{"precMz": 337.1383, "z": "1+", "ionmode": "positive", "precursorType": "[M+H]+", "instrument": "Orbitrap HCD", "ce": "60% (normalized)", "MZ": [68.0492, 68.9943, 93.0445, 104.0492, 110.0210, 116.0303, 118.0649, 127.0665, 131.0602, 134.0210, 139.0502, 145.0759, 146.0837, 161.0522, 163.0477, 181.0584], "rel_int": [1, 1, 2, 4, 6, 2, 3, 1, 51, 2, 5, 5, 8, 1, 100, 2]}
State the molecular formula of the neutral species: C15H15F3N6. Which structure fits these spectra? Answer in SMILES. CNc1cccc(-c2cn(Cc3cc(C(F)(F)F)nn3C)nn2)c1.
